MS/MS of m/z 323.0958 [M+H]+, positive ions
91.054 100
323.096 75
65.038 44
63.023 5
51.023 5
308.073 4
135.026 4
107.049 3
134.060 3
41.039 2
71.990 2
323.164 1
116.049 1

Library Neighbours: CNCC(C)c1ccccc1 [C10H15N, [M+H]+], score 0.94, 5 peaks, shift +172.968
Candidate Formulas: C17H14N4OS (-1.0 ppm), C14H12F2N4O3 (+2.4 ppm), C18H15N2O2P (+4.4 ppm); 34 CHNOPSFCl formulas within 5 ppm
Formula: C17H14N4OS
Fragments: 308.073 C16H12N4OS+; 107.049 C7H7O+; 91.054 C7H7+; 65.038 C5H5+; 63.023 C5H3+
Groups: methoxy; benzene ring
Smiles: COc1ccccc1-c1nnc2sc(Cc3ccccc3)nn12
Instrument: Orbitrap ID-X, MSn scans merged into one pseudo-MS2
Collision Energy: stepped or merged NCE 20/40/45/60
